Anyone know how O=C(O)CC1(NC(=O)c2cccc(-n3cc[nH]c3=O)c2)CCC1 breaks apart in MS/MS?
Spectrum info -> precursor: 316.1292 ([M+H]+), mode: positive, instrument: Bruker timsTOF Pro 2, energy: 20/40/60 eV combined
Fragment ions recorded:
89.039 [5] C7H5+
95.050 [3] C6H7O+
104.050 [6] C7H6N+
116.050 [20]
131.061 [6] C8H7N2+
132.045 [2]
159.056 [47] C9H7N2O+
186.067 [11] C10H8N3O+
187.052 [100] C10H7N2O2+
204.078 [12] C10H10N3O2+
205.066 [5]
256.109 [10] C14H14N3O2+
298.120 [9] C16H16N3O3+
316.130 [3] C16H18N3O4+
Collision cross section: 172.9
